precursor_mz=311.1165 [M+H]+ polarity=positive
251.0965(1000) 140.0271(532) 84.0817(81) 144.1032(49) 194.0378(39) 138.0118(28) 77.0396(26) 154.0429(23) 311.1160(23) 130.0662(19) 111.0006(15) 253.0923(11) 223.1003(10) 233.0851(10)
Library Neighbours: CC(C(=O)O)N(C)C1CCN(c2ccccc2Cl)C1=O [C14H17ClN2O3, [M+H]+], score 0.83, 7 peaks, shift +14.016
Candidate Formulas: C11H20F2N4S2 (-1.7 ppm), C15H19ClN2O3 (+2.6 ppm), C13H16ClFN6 (-5.4 ppm), C11H17F3N4OS (+5.5 ppm), C9H20ClN6O2P (+5.9 ppm); 46 CHNOPSFCl formulas within 10 ppm
Formula: C15H19ClN2O3
Diagnostic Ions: 77.0396 = phenyl
Rdbe: 7
Groups: ester; lactam; methoxy; secondary amine; benzene ring; aryl chloride
Smiles: CCC(NC1CCN(c2ccccc2Cl)C1=O)C(=O)OC
Instrument: Bruker timsTOF Pro 2
Collision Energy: 20/40/60 eV combined
Ccs: 169.3
